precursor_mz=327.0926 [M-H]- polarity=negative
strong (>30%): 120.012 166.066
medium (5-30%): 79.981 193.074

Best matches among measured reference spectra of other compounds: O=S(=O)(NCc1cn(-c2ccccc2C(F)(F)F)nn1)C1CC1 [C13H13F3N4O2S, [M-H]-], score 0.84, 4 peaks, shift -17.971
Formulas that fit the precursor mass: C16H16N4O2S (+1.5 ppm), C14H23Cl2FO3 (-2.9 ppm), C12H24O6S2 (-4.7 ppm), C18H17ClN2O2 (+6.2 ppm), C11H19F6O2P (-8.6 ppm); 72 CHNOPSFCl formulas within 10 ppm
Neutral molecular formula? C16H16N4O2S
Assign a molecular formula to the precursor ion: C16H15N4O2S-
SMILES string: S(=O)(=O)(NCc1cn(-c2cccc3ccccc23)nn1)C1CC1
MS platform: Bruker timsTOF Pro 2
CE: 40 eV
CCS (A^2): 184.6
